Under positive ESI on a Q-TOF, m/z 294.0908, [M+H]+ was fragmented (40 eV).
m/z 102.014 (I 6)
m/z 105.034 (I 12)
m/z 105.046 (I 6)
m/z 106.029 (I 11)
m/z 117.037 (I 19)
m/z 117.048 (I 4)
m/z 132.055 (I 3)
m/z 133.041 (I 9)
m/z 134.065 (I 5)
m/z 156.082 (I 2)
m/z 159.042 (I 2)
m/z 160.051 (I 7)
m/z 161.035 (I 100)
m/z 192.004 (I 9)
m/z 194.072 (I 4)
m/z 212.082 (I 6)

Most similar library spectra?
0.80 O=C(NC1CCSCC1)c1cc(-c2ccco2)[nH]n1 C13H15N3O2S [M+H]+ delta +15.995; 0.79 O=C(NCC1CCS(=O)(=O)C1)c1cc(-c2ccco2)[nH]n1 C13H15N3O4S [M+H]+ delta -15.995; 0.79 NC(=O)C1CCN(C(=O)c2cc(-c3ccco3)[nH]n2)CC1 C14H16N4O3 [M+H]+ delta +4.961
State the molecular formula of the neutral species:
C13H15N3O3S
Formula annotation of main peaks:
161.035 C8H5N2O2+; 133.041 C7H5N2O+; 117.037 C5H9OS+
Report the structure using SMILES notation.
CS(=O)C1(CNC(=O)c2cc(-c3ccco3)[nH]n2)CC1
Molecule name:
5-(furan-2-yl)-N-[(1-methanesulfinylcyclopropyl)methyl]-1H-pyrazole-3-carboxamide
